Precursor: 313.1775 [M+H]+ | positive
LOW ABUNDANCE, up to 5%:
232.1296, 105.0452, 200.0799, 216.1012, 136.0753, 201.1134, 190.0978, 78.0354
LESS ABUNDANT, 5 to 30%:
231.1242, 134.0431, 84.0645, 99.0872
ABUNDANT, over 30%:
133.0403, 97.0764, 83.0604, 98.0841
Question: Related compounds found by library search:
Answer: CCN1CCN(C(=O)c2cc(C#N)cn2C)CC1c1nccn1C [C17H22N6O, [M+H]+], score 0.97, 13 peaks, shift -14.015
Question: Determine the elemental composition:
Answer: C16H20N6O
Question: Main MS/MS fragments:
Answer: 231.1242 C12H15N4O+, 133.0403 C7H5N2O+, 98.0841 C5H10N2+, 97.0764 C5H9N2+, 83.0604 C4H7N2+
Question: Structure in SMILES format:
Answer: CN1CCN(C(=O)c2cc(C#N)cn2C)CC1c1nccn1C
Question: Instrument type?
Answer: Bruker timsTOF Pro 2
Question: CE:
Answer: 40 eV
Question: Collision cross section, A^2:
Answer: 175.8
